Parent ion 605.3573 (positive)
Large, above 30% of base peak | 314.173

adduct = [2M+Na]+
formula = C17H25NO3
fragments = 314.173 C17H25NNaO3+
instrument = Bruker timsTOF Pro 2
collision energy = stepped 20/40/60 eV
ccs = 237.9
